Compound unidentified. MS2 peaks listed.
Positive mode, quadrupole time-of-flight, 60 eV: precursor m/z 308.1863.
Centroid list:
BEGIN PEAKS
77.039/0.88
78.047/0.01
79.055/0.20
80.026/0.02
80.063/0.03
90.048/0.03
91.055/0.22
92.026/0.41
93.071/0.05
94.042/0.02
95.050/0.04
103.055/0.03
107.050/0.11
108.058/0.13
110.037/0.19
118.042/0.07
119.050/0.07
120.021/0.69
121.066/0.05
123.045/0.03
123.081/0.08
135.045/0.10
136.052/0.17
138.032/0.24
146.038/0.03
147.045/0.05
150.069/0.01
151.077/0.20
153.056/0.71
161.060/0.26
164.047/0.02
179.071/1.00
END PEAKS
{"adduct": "[M+H]+", "formula": "C17H25NO4", "rdbe": "6", "groups": "alcohol; methoxy; tertiary amine; benzene ring", "smiles": "O1CCOc2cc(CN3CCCCC(CO)C3)cc(OC)c21"}
